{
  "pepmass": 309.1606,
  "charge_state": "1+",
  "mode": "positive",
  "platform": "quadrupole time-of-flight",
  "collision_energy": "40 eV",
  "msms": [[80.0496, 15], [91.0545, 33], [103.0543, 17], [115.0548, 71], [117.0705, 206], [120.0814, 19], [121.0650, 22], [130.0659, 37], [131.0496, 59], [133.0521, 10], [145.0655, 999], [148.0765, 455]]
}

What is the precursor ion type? [M+H]+. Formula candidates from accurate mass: C16H21FN2O3 (-1.0 ppm), C19H20N2O2 (+2.7 ppm), C18H25ClO2 (-3.2 ppm), C9H18F2N8O2 (+4.0 ppm), C13H22F2N2O4 (-4.7 ppm); 26 CHNOPSFCl formulas within 10 ppm. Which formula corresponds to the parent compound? C19H20N2O2. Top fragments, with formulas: 148.0765 C9H10NO+, 145.0655 C10H9O+, 117.0705 C9H9+. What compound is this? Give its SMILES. O=C(NC1CCOC1c1cccnc1)c1ccc2c(c1)CCC2.
